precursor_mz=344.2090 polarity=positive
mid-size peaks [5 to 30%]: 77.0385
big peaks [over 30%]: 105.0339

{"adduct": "[M+H]+", "formula": "C18H25N5O2", "diagnostic_ions": "105.0339 = benzoyl; 77.0385 = phenyl", "smiles": "CN(Cc1nnn(CC(O)CC2CCCC2)n1)C(=O)c1ccccc1", "name": "N-{[2-(3-cyclopentyl-2-hydroxypropyl)-2H-1,2,3,4-tetrazol-5-yl]methyl}-N-methylbenzamide", "instrument": "Bruker timsTOF Pro 2", "collision_energy": "40 eV", "ccs": "192.3"}
